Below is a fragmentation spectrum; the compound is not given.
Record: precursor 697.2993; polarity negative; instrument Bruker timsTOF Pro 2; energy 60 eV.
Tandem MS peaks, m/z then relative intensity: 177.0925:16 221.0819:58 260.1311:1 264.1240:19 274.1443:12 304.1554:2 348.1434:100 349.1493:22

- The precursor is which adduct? [2M-H]-
- Which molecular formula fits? C18H23NO6
- What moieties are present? carboxylic acid, amide, benzene ring, morpholine
- Output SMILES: CC(C)(C(=O)N1CCOC(CC(=O)O)C1)c1ccc2c(c1)OCCO2
